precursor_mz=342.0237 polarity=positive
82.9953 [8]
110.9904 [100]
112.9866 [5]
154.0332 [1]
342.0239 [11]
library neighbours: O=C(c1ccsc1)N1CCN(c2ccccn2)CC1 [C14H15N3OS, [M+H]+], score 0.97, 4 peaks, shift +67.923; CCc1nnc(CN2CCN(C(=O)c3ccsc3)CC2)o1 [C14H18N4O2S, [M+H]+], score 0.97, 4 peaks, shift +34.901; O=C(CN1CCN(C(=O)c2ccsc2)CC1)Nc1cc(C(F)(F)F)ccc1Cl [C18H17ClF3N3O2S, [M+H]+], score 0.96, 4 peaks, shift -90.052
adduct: [M+H]+
formula: C14H13Cl2N3OS
rdbe: 9
smiles: O=C(c1ccsc1)N1CCN(c2ncc(Cl)cc2Cl)CC1
instrument: Bruker timsTOF Pro 2
collision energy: 20/40/60 eV combined
ccs: 172.5
